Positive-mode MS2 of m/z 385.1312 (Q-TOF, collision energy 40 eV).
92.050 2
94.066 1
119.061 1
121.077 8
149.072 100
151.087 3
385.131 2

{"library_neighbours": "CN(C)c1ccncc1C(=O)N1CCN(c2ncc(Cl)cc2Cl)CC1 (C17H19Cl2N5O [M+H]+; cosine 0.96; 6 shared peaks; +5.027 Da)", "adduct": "[M+H]+", "candidate_formulas": "C17H19F3N4OS (+2.0 ppm), C15H24F3N2O2PS (-2.3 ppm), C18H22ClFN2O4 (-3.4 ppm), C12H22F2N6O2S2 (+6.6 ppm), C15H19F2N6O2P (-9.4 ppm); 137 CHNOPSFCl formulas within 10 ppm", "formula": "C17H19F3N4OS", "fragments": "149.072 C8H9N2O+", "smiles": "CN(C)c1ccncc1C(=O)N1CCCC(c2nc(C(F)(F)F)cs2)C1"}
